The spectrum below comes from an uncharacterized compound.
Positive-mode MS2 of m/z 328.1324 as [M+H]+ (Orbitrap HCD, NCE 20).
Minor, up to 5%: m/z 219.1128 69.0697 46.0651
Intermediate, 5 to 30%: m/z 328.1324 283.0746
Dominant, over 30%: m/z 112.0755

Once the [M+H]+ adduct is accounted for, M = 328.1324 - 1.0073 = 327.1251 Da.
Elemental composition C14H21N3O4S (-0.5 ppm, RDBE 6), picked from 24 formulas within 5 ppm.
Annotated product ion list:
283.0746 C12H15N2O4S+, loss of dimethylamine or ethylamine (C2H7N)
112.0755 C6H10NO+, loss of C8H12N2O3S
69.0697 C5H9+, loss of C9H13N3O4S
46.0651 C2H8N+, loss of C12H14N2O4S
Fragment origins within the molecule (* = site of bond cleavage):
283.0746 *S(=O)(=O)Nc1cccc(OC(=O)N2CCCCC2)c1
112.0755 *C(=O)N1CCCCC1
69.0697 *CCCCC*
Confirmed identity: 3-((Dimethylsulfamoyl)amino)phenyl piperidine-1-carboxylate, C14H21N3O4S, CN(C)S(=O)(=O)Nc1cccc(OC(=O)N2CCCCC2)c1
